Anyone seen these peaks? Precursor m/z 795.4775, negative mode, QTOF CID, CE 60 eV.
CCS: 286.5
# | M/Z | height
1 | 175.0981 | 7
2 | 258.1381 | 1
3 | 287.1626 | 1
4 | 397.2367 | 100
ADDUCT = [2M-H]-
NEUTRAL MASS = 398.2430
FORMULA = C21H30N6O2
PRECURSOR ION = C42H59N12O4-
FRAGMENTS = 397.2367 C21H29N6O2-
GROUPS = amide, pyrrolidine, pyrazole
SMILES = [nH]1nc(-c2c(C)nn(C)c2C)cc1C(=O)NC1CCN(C(=O)C2CCCCC2)C1
NAME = N-(1-cyclohexanecarbonylpyrrolidin-3-yl)-1',3',5'-trimethyl-1H,1'H-[3,4'-bipyrazole]-5-carboxamide
